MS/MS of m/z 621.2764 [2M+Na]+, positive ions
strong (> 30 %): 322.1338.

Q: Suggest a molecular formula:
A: C17H18FN3O
Q: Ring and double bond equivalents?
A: 10
Q: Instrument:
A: Bruker timsTOF Pro 2
Q: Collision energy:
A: 40 eV
Q: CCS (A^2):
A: 248.1
